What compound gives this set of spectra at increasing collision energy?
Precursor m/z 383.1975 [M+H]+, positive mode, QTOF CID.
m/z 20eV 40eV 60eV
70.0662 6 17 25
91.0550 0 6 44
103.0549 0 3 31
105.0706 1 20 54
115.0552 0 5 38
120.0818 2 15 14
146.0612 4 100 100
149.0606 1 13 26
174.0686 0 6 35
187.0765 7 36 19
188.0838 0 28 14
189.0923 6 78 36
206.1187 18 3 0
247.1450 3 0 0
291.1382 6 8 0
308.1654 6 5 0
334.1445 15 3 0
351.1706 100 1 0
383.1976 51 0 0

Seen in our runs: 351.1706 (C21H23N2O3+) tops the low-energy scan, 146.0612 (C9H8NO+) tops the high-energy scan.
Major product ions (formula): 351.1706 C21H23N2O3+, 334.1445 C21H20NO3+, 206.1187 C12H16NO2+, 189.0923 C12H13O2+, 188.0838 C12H12O2+, 187.0765 C12H11O2+, 174.0686 C11H10O2+, 149.0606 C9H9O2+. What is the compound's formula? C22H26N2O4. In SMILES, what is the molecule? COCc1cccc(CNC(=O)N2CCCC2c2cccc3c2OCCO3)c1.
